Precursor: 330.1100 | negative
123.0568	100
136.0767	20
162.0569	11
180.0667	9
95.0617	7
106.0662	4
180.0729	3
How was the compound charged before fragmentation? [M-H]-. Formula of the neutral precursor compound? C16H17N3O5. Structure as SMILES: COCc1cc(NC(=O)c2c(C)c(C)n[nH]c2=O)cc(C(=O)O)c1. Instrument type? Bruker timsTOF Pro 2. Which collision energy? 40 eV. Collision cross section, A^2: 183.9.
